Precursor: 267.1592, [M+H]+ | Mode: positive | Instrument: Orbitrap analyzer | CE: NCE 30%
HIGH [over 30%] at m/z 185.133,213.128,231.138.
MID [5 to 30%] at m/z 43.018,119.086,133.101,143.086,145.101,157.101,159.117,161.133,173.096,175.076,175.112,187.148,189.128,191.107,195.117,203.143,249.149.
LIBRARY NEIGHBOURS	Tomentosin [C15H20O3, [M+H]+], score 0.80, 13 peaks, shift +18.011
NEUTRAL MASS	266.1518
FORMULA	C15H22O4
FRAGMENTS	249.149 C15H21O3+; 231.138 C15H19O2+; 213.128 C15H17O+; 203.143 C14H19O+; 189.128 C13H17O+; 185.133 C14H17+; 173.096 C12H13O+; 145.101 C11H13+
NEUTRAL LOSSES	H2O (water) to 249.149, H4O2 (two waters) to 231.138
NP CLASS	Terpenoids; Sesquiterpenoids; Guaiane sesquiterpenoids
GROUPS	lactone, alcohol
SMILES	CC1=C2CC3C(CCC3(C)O)C(C)(O)CC2OC1=O
NAME	Zedoalactone c
